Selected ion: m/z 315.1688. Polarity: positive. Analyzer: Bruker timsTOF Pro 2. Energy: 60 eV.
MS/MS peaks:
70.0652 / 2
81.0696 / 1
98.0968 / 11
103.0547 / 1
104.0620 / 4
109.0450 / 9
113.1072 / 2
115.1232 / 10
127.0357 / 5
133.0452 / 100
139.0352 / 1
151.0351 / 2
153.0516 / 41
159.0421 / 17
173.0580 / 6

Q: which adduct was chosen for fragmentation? [M+H]+. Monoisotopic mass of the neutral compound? 314.1606. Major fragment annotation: 159.0421 C8H6F3+, 153.0516 C9H7F2+, 133.0452 C9H6F+. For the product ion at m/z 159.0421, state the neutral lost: C8H16N2O. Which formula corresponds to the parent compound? C16H21F3N2O. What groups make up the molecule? amide, secondary amine, benzene ring, piperazine, trifluoromethyl. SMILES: CC1CN(C(=O)CCc2ccc(C(F)(F)F)cc2)CC(C)N1.
